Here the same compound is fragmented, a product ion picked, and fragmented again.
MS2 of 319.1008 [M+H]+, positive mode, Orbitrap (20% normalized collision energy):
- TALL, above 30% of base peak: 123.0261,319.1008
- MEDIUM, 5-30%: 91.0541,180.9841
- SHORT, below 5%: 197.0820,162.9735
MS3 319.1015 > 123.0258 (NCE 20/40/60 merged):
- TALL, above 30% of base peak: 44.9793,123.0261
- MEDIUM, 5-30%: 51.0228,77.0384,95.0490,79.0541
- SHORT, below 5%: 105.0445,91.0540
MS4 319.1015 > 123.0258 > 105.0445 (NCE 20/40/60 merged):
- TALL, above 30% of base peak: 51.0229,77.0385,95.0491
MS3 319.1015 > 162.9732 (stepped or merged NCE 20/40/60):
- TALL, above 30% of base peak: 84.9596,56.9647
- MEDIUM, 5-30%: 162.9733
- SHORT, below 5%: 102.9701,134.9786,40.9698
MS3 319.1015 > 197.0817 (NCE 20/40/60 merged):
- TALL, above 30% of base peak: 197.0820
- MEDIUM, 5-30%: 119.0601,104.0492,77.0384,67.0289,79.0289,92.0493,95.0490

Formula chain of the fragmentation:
C18H15N4S+ -(C11H8N4)-> C7H7S+
C18H15N4S+ -(C7H6S)-> C11H9N4+
{"formula": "C18H14N4S", "smiles": "c1ccc(CSc2ccc3nnc(-c4ccccc4)n3n2)cc1"}
